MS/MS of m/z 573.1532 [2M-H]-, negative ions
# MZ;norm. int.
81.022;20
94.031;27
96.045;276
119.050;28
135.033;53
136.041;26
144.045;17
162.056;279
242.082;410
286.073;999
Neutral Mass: 287.0794
Formula: C15H13NO5
Rdbe: 10
Smiles: O=C(O)c1ccc(CNC(=O)C2Cc3ccccc3O2)o1
Instrument: Bruker timsTOF Pro 2
Collision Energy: 20/40/60 eV combined
Ccs: 231.9
